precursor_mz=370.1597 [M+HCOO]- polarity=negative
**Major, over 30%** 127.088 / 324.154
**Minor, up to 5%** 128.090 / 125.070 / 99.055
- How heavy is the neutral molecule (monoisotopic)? 325.1602
- Elemental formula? C16H21F2N3O2
- Interpreted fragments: 324.154 C16H20F2N3O2-, 127.088 C6H11N2O-
- Losses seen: CH2O2 (formic acid from the adduct) to 324.154
- Output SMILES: N1(C(=O)NCC(C)c2ccc(F)c(F)c2)CCCC1C(=O)NC
- Instrument: Bruker timsTOF Pro 2
- Which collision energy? stepped 20/40/60 eV
- Collision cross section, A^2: 183.7
